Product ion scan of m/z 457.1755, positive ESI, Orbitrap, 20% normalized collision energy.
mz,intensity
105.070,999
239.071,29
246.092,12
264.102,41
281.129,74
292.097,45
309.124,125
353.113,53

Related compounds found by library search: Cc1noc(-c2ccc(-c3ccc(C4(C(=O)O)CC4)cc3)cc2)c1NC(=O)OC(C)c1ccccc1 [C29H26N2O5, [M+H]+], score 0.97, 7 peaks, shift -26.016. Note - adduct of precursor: [M+H]+. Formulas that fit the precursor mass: C16H30Cl2F4N4O2 (+0.1 ppm), C27H24N2O5 (-0.7 ppm), C20H30ClN4O4P (-2.4 ppm), C20H35ClFO4PS (+3.5 ppm), C17H25FN8O4S (-4.7 ppm); 127 CHNOPSFCl formulas within 5 ppm. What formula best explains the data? C27H24N2O5. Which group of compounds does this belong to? Benzene and substituted derivatives / Biphenyls and derivatives. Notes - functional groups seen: carboxylic acid; carbamate; benzene ring. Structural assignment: Cc1noc(-c2ccc(-c3ccc(CC(=O)O)cc3)cc2)c1NC(=O)OC(C)c1ccccc1.
